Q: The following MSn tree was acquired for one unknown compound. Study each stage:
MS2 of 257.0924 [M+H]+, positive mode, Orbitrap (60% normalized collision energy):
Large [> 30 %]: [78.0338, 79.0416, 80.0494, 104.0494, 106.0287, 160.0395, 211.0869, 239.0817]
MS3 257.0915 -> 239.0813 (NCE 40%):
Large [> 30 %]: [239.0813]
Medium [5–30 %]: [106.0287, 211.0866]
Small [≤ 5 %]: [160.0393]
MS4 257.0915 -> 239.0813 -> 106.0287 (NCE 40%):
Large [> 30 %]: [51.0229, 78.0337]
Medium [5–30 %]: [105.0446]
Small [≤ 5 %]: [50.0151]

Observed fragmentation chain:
C14H13N2O3+ -(H2O)-> C14H11N2O2+ -(C8H7NO)-> C6H4NO+
formula: C14H12N2O3
smiles: Cc1cccc(C(=O)O)c1NC(=O)c1ccncc1
